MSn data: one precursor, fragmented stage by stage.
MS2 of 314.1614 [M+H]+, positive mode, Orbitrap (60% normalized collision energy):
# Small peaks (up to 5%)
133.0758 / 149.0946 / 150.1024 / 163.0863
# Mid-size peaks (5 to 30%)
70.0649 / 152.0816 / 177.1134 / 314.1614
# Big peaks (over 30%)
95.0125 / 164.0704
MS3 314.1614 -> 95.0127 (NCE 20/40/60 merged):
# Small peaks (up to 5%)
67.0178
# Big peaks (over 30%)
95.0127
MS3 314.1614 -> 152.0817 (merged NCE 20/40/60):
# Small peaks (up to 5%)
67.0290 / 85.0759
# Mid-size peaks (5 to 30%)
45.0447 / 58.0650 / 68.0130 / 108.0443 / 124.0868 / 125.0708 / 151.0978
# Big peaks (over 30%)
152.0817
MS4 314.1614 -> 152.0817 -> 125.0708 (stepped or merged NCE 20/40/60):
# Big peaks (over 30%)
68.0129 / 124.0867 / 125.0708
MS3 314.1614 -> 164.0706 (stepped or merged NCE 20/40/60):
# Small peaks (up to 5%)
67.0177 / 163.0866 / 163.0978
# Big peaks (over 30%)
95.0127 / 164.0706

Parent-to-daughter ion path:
C16H20N5O2+ -(C11H17N5)-> C5H3O2+
C16H20N5O2+ -(C7H10N4)-> C9H10NO2+
Question: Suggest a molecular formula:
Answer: C16H19N5O2
Question: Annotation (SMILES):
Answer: C1CN(C2=CC3=NCC(C)N3C=N2)CCN1C(=O)c1ccco1
Question: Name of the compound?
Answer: 1-(FURAN-2-CARBONYL)-4-{3-METHYL-2H,3H-IMIDAZO[1,2-C]PYRIMIDIN-7-YL}PIPERAZINE
